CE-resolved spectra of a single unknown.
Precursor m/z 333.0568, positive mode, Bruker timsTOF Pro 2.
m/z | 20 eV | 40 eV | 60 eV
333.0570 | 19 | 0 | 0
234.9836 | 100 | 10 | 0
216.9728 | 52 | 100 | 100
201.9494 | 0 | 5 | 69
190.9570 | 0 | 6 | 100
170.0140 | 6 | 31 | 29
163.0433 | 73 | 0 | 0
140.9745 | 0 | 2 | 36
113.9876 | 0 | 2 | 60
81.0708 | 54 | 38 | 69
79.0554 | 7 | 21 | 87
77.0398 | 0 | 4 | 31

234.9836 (C8H8ClO4S+) dominates at low energy and 190.9570 (C6H4ClO3S+) at high energy.
What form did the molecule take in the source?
[M+H]+
Main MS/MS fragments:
234.9836 C8H8ClO4S+, 216.9728 C8H6ClO3S+, 201.9494 C7H3ClO3S+, 190.9570 C6H4ClO3S+, 163.0433 C6H11O3S+, 140.9745 C6H2ClO2+, 113.9876 C5H3ClO+, 81.0708 C6H9+
Chemical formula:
C14H17ClO5S
Identify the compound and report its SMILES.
O=S(=O)(CCC1CCCO1)c1cc2c(cc1Cl)OCCO2
